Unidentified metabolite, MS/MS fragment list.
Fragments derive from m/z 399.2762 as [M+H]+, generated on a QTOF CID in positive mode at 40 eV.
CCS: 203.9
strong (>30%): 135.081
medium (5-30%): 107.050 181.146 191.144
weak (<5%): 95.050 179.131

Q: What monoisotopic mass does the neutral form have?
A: 398.2682
Q: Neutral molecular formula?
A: C23H34N4O2
Q: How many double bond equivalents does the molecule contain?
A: 9
Q: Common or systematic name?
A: 1-[4-(5-ethyl-1H-1,2,4-triazol-3-yl)piperidin-1-yl]-2-methyl-2-[4-(2-methylpropoxy)phenyl]propan-1-one
Q: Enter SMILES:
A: CCc1nc(C2CCN(C(=O)C(C)(C)c3ccc(OCC(C)C)cc3)CC2)n[nH]1
